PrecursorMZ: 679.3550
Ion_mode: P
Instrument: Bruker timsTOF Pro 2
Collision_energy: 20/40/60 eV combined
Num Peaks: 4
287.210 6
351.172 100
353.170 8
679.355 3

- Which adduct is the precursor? [2M+Na]+
- Calculate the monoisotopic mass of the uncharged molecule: 328.1821
- Elemental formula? C16H28N2O3S
- Degrees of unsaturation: 4
- Structure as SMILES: CC(C)CNC(=O)CN1C2CC3CCC2(CS1(=O)=O)C3(C)C
